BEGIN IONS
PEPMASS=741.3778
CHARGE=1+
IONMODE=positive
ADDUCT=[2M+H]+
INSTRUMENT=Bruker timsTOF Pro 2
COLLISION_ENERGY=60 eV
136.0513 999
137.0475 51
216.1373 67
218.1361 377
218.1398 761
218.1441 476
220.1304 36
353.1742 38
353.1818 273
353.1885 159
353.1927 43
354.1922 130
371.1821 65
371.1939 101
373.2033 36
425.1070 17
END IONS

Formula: C17H22N8O2
Groups: amide
Smiles: c1(NC)cnc(C(=O)NC2CCCC2NC(=O)c2cnc(NC)cn2)cn1
